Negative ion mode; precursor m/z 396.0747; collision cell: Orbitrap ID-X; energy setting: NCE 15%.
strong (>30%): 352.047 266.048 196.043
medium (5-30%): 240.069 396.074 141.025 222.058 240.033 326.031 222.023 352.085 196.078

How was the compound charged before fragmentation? [M-H]-. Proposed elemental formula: C17H19NO8S. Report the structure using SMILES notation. Cc1oc(=O)oc1COC(=O)C1=C(C2CCCO2)SC2C(C(C)O)C(=O)N12. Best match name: Faropenem daloxate.
